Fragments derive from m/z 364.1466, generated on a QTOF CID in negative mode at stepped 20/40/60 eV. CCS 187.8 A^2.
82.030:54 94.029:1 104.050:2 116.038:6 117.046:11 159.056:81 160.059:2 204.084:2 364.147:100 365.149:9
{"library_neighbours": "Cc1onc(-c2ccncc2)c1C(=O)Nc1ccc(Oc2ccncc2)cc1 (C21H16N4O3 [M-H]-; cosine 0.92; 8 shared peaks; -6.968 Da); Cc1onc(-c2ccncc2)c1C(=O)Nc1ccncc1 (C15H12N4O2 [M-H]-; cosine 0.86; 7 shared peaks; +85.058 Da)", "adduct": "[M-H]-", "candidate_formulas": "C21H20FN3O2 (-0.2 ppm), C11H18F3N9O2 (+0.9 ppm), C15H25ClF5NO (-1.7 ppm), C15H26Cl2FN5 (-2.9 ppm), C20H25ClFNO2 (-5.2 ppm); 68 CHNOPSFCl formulas within 10 ppm", "formula": "C21H20FN3O2", "smiles": "Cc1onc(-c2cccnc2)c1C(=O)NCC1(Cc2ccc(F)cc2)CC1"}
